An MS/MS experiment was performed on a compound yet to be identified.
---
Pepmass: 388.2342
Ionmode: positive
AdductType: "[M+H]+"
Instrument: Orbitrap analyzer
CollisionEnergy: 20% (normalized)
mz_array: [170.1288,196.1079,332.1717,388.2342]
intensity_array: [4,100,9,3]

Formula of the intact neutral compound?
C20H29N5O3
Groups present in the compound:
amide; urea; benzene ring; piperidine
Putative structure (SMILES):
CC(C)(C)NC(=O)c1cccc(NC(=O)N2CCC(N3CCNC3=O)CC2)c1
